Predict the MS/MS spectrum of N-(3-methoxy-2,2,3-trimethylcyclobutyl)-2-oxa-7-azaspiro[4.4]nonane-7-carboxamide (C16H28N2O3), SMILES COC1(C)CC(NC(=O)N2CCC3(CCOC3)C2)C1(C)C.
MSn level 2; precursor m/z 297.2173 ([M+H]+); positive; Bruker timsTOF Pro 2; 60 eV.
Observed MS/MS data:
65.0386:14 67.0544:86 77.0389:36 79.0545:25 81.0699:14 91.0547:33 93.0704:43 95.0862:100
Ion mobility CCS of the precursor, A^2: 177.4
